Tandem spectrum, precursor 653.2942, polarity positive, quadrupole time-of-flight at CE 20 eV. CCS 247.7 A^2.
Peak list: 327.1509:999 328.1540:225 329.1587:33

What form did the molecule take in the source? [2M+H]+. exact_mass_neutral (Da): 326.1431. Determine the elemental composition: C19H19FN2O2. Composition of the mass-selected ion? C38H39F2N4O4+.
